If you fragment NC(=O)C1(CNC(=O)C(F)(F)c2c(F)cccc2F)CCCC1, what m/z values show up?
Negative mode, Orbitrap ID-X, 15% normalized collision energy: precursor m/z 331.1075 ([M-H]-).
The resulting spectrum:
| m/z | rel. int. | ion |
|---|---|---|
| 186.0164 | 100 |  |
| 248.0878 | 3 |  |
| 271.0879 | 13 | C15H12FN2O2- |
| 311.1005 | 57 | C15H14F3N2O2- |
